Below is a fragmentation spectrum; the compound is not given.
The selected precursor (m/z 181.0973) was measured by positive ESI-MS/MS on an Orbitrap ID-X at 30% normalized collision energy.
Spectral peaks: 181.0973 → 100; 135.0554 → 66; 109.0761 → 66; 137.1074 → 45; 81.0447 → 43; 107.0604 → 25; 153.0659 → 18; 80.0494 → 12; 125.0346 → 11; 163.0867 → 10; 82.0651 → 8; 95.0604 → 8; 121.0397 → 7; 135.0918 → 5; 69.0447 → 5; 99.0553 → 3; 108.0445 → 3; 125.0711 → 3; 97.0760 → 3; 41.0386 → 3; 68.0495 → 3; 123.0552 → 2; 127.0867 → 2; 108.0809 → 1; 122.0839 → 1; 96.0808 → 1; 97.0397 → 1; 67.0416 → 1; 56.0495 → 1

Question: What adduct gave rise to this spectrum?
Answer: [M+H]+
Question: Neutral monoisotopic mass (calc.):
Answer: 180.0899
Question: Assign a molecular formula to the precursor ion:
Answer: C9H13N2O2+
Question: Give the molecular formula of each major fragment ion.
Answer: 137.1074 C8H13N2+; 135.0554 C7H7N2O+; 109.0761 C6H9N2+; 107.0604 C6H7N2+; 81.0447 C4H5N2+
Question: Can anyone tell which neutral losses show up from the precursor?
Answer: CO2 (carbon dioxide) to 137.1074; C3H6O2 (C3H6O2 (methyl acetate or propionic acid)) to 107.0604
Question: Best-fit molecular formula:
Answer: C9H12N2O2
Question: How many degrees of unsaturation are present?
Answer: 5
Question: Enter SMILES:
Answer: CCn1ncc(C(=O)O)c1C1CC1
